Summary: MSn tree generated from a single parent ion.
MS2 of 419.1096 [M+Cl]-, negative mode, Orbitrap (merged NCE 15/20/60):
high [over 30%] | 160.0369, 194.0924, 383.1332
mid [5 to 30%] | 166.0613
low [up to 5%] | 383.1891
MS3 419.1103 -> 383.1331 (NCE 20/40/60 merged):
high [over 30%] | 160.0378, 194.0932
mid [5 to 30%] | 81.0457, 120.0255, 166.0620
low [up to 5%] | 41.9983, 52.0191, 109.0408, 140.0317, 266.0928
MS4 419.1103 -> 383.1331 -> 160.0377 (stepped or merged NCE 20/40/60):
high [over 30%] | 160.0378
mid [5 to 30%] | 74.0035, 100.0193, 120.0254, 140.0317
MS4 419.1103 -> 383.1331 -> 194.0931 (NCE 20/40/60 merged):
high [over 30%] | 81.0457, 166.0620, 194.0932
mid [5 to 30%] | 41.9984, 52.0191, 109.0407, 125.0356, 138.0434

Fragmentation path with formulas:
C17H19ClF3N4O3- -(ClH)-> C17H18F3N4O3- -(C10H13N3O3)-> C7H5F3N-
C17H19ClF3N4O3- -(ClH)-> C17H18F3N4O3- -(C8H6F3NO)-> C9H12N3O2-
Formula: C17H19F3N4O3
Smiles: CN1C(=O)NC2(CCN(CC(=O)Nc3ccccc3C(F)(F)F)CC2)C1=O
